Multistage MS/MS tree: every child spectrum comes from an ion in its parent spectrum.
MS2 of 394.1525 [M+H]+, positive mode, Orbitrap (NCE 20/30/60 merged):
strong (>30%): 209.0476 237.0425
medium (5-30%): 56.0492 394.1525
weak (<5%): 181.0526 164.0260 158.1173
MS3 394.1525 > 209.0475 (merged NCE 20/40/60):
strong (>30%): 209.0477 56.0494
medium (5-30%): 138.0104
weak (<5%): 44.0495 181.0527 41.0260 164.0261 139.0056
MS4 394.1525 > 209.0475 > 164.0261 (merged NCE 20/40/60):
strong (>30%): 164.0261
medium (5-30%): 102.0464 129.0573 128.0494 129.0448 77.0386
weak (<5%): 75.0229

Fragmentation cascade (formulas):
C19H25ClN3O4+ -(C9H15NO3)-> C10H10ClN2O+ -(CH3NO)-> C9H7ClN+
1. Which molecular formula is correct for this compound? C19H24ClN3O4
2. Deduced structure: CCOC(=O)C1CCCN(C(=O)CN2CCN(c3cccc(Cl)c3)C2=O)C1
